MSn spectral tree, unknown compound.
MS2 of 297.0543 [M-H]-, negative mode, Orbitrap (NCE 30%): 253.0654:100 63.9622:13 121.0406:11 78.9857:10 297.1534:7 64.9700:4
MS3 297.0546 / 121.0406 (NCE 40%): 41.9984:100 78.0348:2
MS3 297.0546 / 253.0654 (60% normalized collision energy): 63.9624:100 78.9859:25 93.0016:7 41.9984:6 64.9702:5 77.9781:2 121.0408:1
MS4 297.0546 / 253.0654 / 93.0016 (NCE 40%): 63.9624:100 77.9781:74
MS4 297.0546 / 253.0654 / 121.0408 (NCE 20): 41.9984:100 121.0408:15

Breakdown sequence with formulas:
C12H13N2O5S-, minus C6H8O4S gives C6H5N2O-
C12H13N2O5S-, minus CO2 gives C11H13N2O3S-, minus C9H8N2O gives C2H5O2S-
C12H13N2O5S-, minus CO2 gives C11H13N2O3S-, minus C5H8O2S gives C6H5N2O-
What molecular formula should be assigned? C12H14N2O5S. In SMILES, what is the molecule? O=C(NC1CCCS(=O)(=O)C1)c1ccc(C(=O)O)nc1.
